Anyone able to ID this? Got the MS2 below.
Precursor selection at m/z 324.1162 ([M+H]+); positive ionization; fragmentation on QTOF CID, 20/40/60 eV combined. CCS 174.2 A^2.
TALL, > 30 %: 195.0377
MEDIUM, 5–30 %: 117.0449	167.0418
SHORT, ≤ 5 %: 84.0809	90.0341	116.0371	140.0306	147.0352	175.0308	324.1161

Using [M+H]+, the arithmetic 324.1162 - 1.0073 gives 323.1089 Da for M.
Of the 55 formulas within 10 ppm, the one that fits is C15H15F2N3O3 (+2.4 ppm, RDBE 9).
Observed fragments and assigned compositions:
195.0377 C9H5F2N2O+, loss of C6H11NO2
175.0308 C9H4FN2O+, loss of C6H12FNO2
167.0418 C8H5F2N2+, loss of C7H11NO3
147.0352 C8H4FN2+, loss of C7H12FNO3
117.0449 C7H5N2+, loss of C8H11F2NO3
84.0809 C5H10N+, loss of C10H6F2N2O3; tetrahydropyridinium (piperidine type)
Assign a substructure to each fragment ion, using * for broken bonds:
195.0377 *C(=O)c1ccc2[nH]c(C(F)F)nc2c1
167.0418 *c1ccc2[nH]c(C(F)F)nc2c1
117.0449 *c1ccc2[nH]c(*)nc2c1
84.0809 *C1CCCCN1*
Compound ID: 1-[2-(difluoromethyl)-1H-1,3-benzodiazole-5-carbonyl]piperidine-2-carboxylic acid; molecular formula C15H15F2N3O3; SMILES FC(F)c1nc2cc(C(=O)N3CCCCC3C(=O)O)ccc2[nH]1
